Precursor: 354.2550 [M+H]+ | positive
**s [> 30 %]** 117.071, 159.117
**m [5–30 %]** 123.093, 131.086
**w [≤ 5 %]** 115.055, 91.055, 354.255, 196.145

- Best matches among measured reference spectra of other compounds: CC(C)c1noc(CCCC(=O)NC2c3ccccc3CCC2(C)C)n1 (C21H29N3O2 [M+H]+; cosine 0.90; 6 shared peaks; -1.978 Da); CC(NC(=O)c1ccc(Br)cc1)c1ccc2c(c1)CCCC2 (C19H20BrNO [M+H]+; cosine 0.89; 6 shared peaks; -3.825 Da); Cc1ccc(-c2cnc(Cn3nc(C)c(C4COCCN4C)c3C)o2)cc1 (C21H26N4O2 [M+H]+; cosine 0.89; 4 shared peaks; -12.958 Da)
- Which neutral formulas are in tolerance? C19H32FN3O2 (-0.4 ppm), C22H31N3O (+2.9 ppm), C11H31N9O4 (-6.2 ppm), C17H31F4N3 (+6.5 ppm); 18 CHNOPSFCl formulas within 10 ppm
- Which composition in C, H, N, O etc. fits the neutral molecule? C22H31N3O
- Assigned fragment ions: 159.117 C12H15+; 123.093 C7H11N2+; 117.071 C9H9+
- Propose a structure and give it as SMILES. Cc1nn(C)c(C)c1CC(C)C(=O)NC1c2ccccc2CCC1(C)C
- Identify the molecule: N-(2,2-dimethyl-1,2,3,4-tetrahydronaphthalen-1-yl)-2-methyl-3-(1,3,5-trimethyl-1H-pyrazol-4-yl)propanamide
- Which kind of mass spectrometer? Bruker timsTOF Pro 2
- Which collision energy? 40 eV
- Collision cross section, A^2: 183.0
